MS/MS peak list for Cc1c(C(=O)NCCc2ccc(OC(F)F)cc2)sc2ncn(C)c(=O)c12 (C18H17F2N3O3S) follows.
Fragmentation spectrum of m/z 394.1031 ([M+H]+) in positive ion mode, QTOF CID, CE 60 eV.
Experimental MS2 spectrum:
207.0233 100
121.0656 95
179.0281 45
103.0547 44
138.0014 30
77.0393 25
91.0547 18
93.0711 12
105.0699 10
131.0499 9
140.0169 7
122.0067 7
181.0442 6
79.0549 6
110.0068 5
151.0328 5
124.0215 5
135.0561 4
171.0621 4
123.0618 3
